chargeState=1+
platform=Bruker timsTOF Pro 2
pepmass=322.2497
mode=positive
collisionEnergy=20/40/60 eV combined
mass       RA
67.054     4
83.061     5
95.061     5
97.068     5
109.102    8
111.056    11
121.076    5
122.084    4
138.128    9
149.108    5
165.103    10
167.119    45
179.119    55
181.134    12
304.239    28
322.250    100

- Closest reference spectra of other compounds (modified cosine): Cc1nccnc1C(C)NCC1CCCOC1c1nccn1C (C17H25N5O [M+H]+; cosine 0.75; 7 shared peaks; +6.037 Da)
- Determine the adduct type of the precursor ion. [M+H]+
- Mass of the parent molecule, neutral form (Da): 321.2416
- Neutral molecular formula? C18H31N3O2
- Which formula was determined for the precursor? C18H32N3O2+
- Fragment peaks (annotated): 304.239 C18H30N3O+, 179.119 C10H15N2O+, 167.119 C9H15N2O+
- Can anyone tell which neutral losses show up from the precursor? H2O (water) to 304.239
- Proposed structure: Cn1ccnc1C1OCCCC1CNCC1(O)CCCCCC1
